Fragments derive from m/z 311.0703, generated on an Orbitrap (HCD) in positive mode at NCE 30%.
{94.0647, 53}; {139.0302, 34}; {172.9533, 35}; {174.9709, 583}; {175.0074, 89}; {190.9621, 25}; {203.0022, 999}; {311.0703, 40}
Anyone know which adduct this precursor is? [M+H]+
Molecular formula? C15H16Cl2N2O
Name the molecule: N-(3,5-dichloro-2-ethoxybenzyl)-N-(3-pyridinylmethyl)amine
Proposed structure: CCOc1c(Cl)cc(Cl)cc1CNCc1cccnc1
